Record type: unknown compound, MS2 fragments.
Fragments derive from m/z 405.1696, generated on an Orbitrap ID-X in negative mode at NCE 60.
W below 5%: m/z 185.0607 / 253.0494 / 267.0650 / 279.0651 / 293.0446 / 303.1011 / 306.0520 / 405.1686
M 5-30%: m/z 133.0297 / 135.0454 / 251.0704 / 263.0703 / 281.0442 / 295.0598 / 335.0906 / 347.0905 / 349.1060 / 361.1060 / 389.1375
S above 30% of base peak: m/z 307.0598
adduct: [M-H]-
formula: C25H26O5
np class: Shikimates and Phenylpropanoids > Isoflavonoids
name: 6,8-diprenylgenistein
smiles: CC(C)=CCc1c(O)c(CC=C(C)C)c2occ(-c3ccc(O)cc3)c(=O)c2c1O
